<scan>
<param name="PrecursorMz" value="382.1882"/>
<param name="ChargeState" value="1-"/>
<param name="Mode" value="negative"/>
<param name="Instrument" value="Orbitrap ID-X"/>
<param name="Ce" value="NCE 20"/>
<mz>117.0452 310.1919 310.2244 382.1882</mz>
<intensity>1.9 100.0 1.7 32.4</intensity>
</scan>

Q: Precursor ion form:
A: [M-H]-
Q: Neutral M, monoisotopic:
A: 383.1957
Q: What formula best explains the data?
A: C20H25N5O3
Q: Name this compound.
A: 5-{4-[2-cyclopropyl-3-(3-methylpiperidin-1-yl)-3-oxopropyl]-1H-1,2,3-triazol-1-yl}pyridine-3-carboxylic acid
Q: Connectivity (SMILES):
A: CC1CCCN(C(=O)C(Cc2cn(-c3cncc(C(=O)O)c3)nn2)C2CC2)C1
